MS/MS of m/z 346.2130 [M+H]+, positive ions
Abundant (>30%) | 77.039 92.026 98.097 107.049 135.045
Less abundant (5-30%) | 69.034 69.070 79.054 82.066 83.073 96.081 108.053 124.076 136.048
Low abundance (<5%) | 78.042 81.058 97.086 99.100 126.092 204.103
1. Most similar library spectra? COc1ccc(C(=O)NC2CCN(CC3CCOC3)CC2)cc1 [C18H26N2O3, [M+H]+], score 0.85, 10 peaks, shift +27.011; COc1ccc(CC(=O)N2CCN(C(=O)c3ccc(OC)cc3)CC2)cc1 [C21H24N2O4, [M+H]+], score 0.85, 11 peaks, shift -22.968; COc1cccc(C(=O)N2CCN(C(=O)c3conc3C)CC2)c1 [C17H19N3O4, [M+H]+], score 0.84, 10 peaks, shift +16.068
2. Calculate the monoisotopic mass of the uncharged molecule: 345.2052
3. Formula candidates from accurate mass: C19H27N3O3 (+1.4 ppm), C14H27F4N3O2 (+5.2 ppm), C16H28F5NO (-9.8 ppm); 27 CHNOPSFCl formulas within 10 ppm
4. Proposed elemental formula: C19H27N3O3
5. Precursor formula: C19H28N3O3+
6. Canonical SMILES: c1cc(OC)cc(C(=O)N2CCN(C(=O)C3CCN(C)C3C)CC2)c1
7. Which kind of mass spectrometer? Bruker timsTOF Pro 2
8. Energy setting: 60 eV
9. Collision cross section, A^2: 183.4
